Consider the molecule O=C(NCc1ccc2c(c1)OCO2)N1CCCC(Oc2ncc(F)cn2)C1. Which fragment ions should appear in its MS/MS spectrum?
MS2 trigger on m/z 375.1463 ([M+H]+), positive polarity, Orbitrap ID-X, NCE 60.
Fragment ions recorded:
large: 84.0804,135.0437
medium: 56.0492,127.0862
small: 55.0540,67.0539,79.0539,110.0597
